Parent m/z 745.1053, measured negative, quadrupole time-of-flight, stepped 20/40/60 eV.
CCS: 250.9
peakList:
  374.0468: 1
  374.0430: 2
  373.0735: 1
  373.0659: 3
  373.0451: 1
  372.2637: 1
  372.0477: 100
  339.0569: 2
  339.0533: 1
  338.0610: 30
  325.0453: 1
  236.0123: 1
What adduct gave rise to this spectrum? [2M-H]-. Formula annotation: C17H15N3O3S2.
